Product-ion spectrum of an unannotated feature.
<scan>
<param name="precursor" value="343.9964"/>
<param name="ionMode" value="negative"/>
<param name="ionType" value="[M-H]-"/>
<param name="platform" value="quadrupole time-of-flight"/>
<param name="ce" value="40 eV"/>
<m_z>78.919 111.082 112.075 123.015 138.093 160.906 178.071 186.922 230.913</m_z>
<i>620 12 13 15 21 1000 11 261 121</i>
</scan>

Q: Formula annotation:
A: C13H16BrNO3S
Q: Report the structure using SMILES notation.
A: CCC1(C(=O)NC(Cc2sccc2Br)C(=O)O)CC1
